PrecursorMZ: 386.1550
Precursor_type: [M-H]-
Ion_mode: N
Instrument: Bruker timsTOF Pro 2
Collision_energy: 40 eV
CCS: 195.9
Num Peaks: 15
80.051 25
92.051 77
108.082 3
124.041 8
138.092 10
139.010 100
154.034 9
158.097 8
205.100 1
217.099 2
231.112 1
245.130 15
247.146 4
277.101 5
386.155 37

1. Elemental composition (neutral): C20H25N3O3S
2. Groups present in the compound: amide; benzene ring; morpholine
3. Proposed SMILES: Cc1c[nH]cc1C(=O)N1CCOC2(CCS(=O)(=Nc3ccccc3)CC2)C1
